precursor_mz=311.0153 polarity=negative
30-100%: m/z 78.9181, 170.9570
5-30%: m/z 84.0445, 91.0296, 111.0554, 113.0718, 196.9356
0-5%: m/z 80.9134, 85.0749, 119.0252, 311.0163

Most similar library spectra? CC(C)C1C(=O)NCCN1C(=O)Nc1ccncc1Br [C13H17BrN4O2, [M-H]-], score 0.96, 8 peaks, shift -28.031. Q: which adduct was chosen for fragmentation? [M-H]-. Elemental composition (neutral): C11H13BrN4O2. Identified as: N-(3-bromopyridin-4-yl)-2-methyl-3-oxopiperazine-1-carboxamide. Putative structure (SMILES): Brc1cnccc1NC(=O)N1CCNC(=O)C1C. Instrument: Bruker timsTOF Pro 2. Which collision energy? 40 eV. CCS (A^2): 171.2.
